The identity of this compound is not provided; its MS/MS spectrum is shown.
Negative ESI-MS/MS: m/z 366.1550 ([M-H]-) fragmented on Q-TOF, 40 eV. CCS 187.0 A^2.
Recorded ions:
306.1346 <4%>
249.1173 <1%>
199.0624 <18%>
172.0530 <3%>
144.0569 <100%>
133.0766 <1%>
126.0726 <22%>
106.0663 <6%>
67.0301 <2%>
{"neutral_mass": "367.1620", "precursor_ion": "C17H19F3N5O-", "fragments": "199.0624 C10H7N4O-, 144.0569 C8H6N3-, 126.0726 C7H9FN-", "formula": "C17H20F3N5O", "smiles": "O=C(NCc1ccnc(-n2cccn2)c1)N1CCC(C(F)(F)F)C1(C)C"}
